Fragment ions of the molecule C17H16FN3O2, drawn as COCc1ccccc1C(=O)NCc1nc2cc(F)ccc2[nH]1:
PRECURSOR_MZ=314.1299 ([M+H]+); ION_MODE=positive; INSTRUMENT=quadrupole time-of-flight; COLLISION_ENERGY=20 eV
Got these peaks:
m/z = 119.0496, relInt = 2
m/z = 134.0605, relInt = 13
m/z = 149.0603, relInt = 100
m/z = 282.1047, relInt = 17
m/z = 314.1312, relInt = 18
CCS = 171.6
